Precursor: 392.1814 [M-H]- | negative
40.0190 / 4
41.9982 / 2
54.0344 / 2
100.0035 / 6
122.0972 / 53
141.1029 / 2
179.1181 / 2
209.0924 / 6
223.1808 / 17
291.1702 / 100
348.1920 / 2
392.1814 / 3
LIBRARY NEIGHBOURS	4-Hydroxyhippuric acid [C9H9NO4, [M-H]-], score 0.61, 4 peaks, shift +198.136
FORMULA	C19H27N3O6
PRECURSOR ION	C19H26N3O6-
DIAGNOSTIC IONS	41.9982 = cyanate
CLASS	Carboxylic acids and derivatives / Amino acids, peptides, and analogues
GROUPS	carboxylic acid, amide, imide, urea
NAME	Daprodustat
SMILES	O=C(O)CNC(=O)C1C(=O)N(C2CCCCC2)C(=O)N(C2CCCCC2)C1=O
INSTRUMENT	Orbitrap ID-X, MSn scans merged into one pseudo-MS2
COLLISION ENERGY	NCE 20/30/40/60 merged
